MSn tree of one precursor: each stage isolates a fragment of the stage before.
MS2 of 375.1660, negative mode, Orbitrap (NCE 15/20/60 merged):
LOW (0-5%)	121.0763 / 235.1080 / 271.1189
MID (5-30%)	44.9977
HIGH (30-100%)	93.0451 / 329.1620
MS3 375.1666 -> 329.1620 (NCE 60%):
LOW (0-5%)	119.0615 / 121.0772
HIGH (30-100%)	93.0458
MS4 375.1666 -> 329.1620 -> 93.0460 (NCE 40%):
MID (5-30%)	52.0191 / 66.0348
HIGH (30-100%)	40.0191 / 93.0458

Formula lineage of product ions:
C18H23N4O5- -(CH2O2)-> C17H21N4O3- -(C12H16N2O3)-> C5H5N2-
1. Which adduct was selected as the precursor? [M+HCOO]-
2. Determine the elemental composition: C17H22N4O3
3. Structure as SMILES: COCCOc1cc(CNC(=O)C2CCc3nc[nH]c3C2)ccn1
